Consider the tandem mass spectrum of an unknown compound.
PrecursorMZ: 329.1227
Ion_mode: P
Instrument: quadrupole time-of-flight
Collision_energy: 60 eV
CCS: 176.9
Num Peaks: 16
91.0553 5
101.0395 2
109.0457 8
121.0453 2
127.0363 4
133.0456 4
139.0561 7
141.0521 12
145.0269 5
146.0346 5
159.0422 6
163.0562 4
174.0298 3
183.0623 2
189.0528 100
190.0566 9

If [M+H]+ is correct, the neutral compound is 329.1227 - 1.0073 = 328.1154 Da.
59 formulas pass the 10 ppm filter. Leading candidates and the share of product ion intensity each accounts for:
C15H19F2N2O2P +0.6 ppm, 100%
C14H15F3N4O2 +2.2 ppm, 100%
C12H20F3N2O3P -2.9 ppm, 99%
C14H18F2N4OS -4.6 ppm, 100%
Rather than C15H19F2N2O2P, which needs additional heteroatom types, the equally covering C14H15F3N4O2 is selected (+2.2 ppm, RDBE 8).
Product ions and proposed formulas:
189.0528 C9H8F3O+, loss of C5H8N4O
159.0422 C8H6F3+, loss of C6H10N4O2
145.0269 C7H4F3+, loss of C7H12N4O2
What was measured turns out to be c1c(OC)ccc(CNC(=O)C(C)n2cncn2)c1C(F)(F)F, i.e. C14H15F3N4O2.
